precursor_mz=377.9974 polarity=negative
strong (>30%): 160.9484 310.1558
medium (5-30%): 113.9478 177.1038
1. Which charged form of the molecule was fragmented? [M-H]-
2. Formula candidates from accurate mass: C12H8ClF6NO4 (+0.2 ppm), C9H5F4N9S2 (+0.3 ppm), C13H9N5O5S2 (+0.4 ppm); 79 CHNOPSFCl formulas within 5 ppm
3. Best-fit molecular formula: C13H9N5O5S2
4. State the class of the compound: Aryl thioethers
5. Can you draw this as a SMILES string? O=c1[nH]nc(Sc2ncc([N+](=O)[O-])s2)n1-c1ccc2c(c1)OCCO2
6. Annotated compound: BI-78D3
7. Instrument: Orbitrap ID-X
8. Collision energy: 15% (normalized)
